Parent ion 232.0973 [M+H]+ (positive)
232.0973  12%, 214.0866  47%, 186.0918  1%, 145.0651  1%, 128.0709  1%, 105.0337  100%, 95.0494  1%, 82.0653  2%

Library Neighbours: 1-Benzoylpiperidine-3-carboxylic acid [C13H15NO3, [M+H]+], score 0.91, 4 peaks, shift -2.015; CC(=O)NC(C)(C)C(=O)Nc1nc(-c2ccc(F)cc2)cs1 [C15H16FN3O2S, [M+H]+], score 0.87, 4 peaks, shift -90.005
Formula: C13H13NO3
Neutral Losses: H2O (water) to 214.0866
Diagnostic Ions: 105.0337 = benzoyl
Smiles: O=C(c1ccccc1)N1CC2CC1(C(=O)O)C2
Instrument: Orbitrap ID-X
Collision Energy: NCE 20%
